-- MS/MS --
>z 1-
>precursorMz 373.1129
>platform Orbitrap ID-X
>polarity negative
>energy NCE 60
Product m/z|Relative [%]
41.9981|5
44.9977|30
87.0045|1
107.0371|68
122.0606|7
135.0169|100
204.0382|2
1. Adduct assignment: [M+HCOO]-
2. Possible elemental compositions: C14H15F3N4O2 (0.0 ppm), C14H23F3OS2 (+1.4 ppm), C10H25N4O2PS2 (-2.9 ppm), C11H22ClFN4O2S (+3.3 ppm), C10H17N8O3P (-4.3 ppm); 32 CHNOPSFCl formulas within 5 ppm
3. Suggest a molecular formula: C14H15F3N4O2
4. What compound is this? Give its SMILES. COc1cccc(NC(=O)NCCn2ccc(C(F)(F)F)n2)c1
